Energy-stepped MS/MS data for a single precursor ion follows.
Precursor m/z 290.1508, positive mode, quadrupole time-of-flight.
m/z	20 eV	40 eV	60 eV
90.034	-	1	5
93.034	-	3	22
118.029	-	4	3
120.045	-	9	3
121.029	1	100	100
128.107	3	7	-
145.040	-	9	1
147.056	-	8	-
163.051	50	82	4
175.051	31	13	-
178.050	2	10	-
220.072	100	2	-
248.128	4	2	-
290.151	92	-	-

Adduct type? [M+H]+. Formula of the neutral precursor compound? C15H19N3O3. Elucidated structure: c1cc(OCC(=O)NC(CC)CC)ccc1-c1nnco1.
